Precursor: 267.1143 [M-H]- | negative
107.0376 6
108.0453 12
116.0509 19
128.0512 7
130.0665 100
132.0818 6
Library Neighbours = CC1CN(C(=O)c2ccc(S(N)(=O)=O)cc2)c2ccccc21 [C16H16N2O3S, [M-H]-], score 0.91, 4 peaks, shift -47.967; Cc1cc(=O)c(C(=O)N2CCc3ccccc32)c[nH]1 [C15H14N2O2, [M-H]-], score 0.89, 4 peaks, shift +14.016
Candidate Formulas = C9H16N8S (-1.1 ppm), C7H18FN6O2P (+1.1 ppm), C16H16N2O2 (+1.5 ppm), C10H18F2N2O4 (-7.0 ppm), C10H21ClN2O4 (+9.7 ppm); 20 CHNOPSFCl formulas within 10 ppm
Formula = C16H16N2O2
Precursor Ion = C16H15N2O2-
Fragments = 132.0818 C9H10N-, 130.0665 C9H8N-, 128.0512 C9H6N-, 116.0509 C8H6N-, 108.0453 C6H6NO-
Smiles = Cc1cc(=O)c(C(=O)N2CC(C)c3ccccc32)c[nH]1
Instrument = Bruker timsTOF Pro 2
Collision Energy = 60 eV
Ccs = 164.5
